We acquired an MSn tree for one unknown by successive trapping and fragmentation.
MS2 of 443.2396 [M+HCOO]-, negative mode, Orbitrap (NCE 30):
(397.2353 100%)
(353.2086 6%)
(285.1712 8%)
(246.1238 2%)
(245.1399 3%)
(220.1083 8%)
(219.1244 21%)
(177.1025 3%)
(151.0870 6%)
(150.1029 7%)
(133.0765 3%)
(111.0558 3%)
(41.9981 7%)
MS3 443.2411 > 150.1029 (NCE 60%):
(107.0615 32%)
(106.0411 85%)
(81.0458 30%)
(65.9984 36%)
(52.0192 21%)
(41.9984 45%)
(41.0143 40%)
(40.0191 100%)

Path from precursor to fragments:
C22H31N6O4- -(C14H19N3O4)-> C8H12N3-
1. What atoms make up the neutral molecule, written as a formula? C21H30N6O2
2. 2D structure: Cc1cc(N2CCN(C(=O)c3n[nH]c4c3CC(C)OC4C)CC2)nc(C(C)C)n1
